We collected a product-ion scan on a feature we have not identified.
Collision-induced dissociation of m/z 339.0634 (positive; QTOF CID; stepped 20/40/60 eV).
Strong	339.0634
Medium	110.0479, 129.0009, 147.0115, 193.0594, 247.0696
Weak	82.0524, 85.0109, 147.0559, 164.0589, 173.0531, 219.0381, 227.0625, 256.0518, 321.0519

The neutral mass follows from [M+H]+ as 339.0634 - 1.0073 = 338.0561 Da.
Accurate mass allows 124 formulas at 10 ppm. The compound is C12H13F3N2O4S (+3.9 ppm, 6 rings plus double bonds).
Sub-formulas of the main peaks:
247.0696 C10H10F3N2O2+, loss of C2H4O2S
193.0594 C7H8F3N2O+, loss of C5H6O3S
147.0115 C5H7O3S+, loss of C7H7F3N2O
129.0009 C5H5O2S+, loss of C7H9F3N2O2
110.0479 C5H6N2O+, loss of C7H8F3O3S
Cleavage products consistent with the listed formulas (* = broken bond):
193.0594 *Nc1ccc(OCC(F)(F)F)nc1
147.0115 *C(=O)C1CCS(=O)(=O)C1
110.0479 *Nc1ccc(O*)nc1
These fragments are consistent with 1,1-dioxo-N-[6-(2,2,2-trifluoroethoxy)pyridin-3-yl]-1lambda6-thiolane-3-carboxamide, C12H13F3N2O4S (N(C(=O)C1CCS(=O)(=O)C1)c1ccc(OCC(F)(F)F)nc1).
